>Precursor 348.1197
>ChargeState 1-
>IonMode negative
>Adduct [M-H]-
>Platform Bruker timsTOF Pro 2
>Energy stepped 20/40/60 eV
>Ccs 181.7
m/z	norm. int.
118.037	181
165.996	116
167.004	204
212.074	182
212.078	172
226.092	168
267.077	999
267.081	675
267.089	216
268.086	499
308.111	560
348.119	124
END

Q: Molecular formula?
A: C14H21F2N3O3S
Q: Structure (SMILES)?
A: CC(C)N(C)S(=O)(=O)c1ccc(CNC(=O)NCC(F)F)cc1
